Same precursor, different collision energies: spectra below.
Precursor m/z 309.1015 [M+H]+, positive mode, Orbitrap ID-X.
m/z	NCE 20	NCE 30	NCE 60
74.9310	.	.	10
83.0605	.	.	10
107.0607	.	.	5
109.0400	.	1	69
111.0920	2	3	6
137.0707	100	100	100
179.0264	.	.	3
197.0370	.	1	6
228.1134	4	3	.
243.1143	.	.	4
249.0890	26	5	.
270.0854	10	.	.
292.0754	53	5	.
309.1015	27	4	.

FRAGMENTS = 292.0754 C13H14N3O3S+, 137.0707 C7H9N2O+, 109.0400 C5H5N2O+
FORMULA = C13H16N4O3S
SMILES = CCn1ncc(C(=O)Nc2ccc(S(N)(=O)=O)cc2)c1C
